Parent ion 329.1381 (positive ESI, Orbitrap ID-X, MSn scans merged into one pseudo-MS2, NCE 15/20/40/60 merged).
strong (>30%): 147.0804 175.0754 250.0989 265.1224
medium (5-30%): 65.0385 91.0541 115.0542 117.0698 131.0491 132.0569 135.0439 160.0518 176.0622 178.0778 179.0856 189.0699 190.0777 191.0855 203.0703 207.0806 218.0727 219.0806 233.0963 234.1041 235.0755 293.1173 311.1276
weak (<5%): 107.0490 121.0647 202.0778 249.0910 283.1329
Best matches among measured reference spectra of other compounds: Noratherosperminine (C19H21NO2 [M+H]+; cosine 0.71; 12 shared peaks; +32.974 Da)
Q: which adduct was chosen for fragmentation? [M+H]+
Formulas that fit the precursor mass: C19H20O5 (-0.8 ppm), C11H24N2O7S (+1.2 ppm), C14H23F3O3S (-3.6 ppm), C10H14F2N10O (-3.6 ppm), C13H29O3PS2 (+3.8 ppm); 29 CHNOPSFCl formulas within 5 ppm
Proposed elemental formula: C19H20O5
Any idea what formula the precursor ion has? C19H21O5+
To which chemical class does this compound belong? Phenylpropanoids and polyketides > Stilbenes
Q: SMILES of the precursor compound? COc1ccccc1C(=O)C(CCC(=O)O)c1ccccc1OC
